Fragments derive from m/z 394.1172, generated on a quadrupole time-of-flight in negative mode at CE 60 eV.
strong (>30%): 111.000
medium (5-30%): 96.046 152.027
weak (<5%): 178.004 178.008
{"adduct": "[M+HCOO]-", "formula": "C17H20ClN3O3", "precursor_ion": "C18H21ClN3O5-", "smiles": "Cc1noc(C2CC2)c1NC(=O)NC(COC)c1ccc(Cl)cc1"}
